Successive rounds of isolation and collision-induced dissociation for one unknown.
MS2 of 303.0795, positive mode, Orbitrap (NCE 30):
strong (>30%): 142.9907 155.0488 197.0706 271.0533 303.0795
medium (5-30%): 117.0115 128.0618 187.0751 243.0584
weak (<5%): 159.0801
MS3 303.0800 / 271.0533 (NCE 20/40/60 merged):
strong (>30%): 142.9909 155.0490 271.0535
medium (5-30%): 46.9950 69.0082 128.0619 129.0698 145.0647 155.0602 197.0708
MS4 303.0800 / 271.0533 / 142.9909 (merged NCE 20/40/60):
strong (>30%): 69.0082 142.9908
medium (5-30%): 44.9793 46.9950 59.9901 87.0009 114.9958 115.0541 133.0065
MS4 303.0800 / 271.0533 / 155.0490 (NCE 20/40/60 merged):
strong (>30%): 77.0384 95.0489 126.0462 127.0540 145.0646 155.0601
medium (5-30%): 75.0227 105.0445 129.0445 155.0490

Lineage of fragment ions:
C15H15N2O3S+, minus CH4O gives C14H11N2O2S+, minus C3H4N2OS gives C11H7O+
1. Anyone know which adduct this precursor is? [M+H]+
2. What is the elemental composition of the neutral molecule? C15H14N2O3S
3. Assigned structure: C1SC2=NC(C)=C(C(=O)OC)C(c3ccccc3)N2C1=O
